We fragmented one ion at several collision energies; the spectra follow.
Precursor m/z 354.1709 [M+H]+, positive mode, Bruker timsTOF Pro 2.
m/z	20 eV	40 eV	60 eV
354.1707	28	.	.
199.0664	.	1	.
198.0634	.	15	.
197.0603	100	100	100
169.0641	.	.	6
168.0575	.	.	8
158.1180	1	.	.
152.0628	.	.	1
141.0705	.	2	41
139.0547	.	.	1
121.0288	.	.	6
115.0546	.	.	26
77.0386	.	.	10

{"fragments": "197.0603 C13H9O2+; 141.0705 C11H9+", "formula": "C21H23NO4", "smiles": "CCOC(=O)C1CCN(C(=O)c2ccccc2Oc2ccccc2)CC1"}
